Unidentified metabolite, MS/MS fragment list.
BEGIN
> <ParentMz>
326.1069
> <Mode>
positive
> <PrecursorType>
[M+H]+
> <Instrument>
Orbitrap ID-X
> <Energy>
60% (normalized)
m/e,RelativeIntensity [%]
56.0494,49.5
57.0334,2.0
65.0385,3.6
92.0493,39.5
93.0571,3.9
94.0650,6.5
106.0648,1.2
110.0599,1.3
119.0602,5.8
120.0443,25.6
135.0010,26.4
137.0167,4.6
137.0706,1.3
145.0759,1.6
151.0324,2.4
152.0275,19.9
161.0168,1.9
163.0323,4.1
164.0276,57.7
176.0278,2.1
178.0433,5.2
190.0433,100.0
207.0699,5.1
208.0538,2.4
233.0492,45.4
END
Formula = C16H15N5OS
Smiles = O=C(Cc1cccnc1)NC1CN(c2ncnc3ccsc23)C1
